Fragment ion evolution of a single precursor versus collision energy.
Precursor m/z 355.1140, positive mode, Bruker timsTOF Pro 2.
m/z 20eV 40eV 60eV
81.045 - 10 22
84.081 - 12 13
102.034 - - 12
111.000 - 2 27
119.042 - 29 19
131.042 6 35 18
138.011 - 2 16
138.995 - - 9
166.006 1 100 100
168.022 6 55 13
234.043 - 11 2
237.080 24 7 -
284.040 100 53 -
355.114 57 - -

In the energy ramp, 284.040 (C12H9ClF2N3O+) starts as the base peak and 166.006 (C8H5ClNO+) ends as it.
Which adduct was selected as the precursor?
[M+H]+
Molecular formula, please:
C16H17ClF2N4O
Known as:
4-chloro-N-{[1-(difluoromethyl)-1H-imidazol-2-yl]methyl}-2-(pyrrolidine-1-carbonyl)aniline
Give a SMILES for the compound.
O=C(c1cc(Cl)ccc1NCc1nccn1C(F)F)N1CCCC1
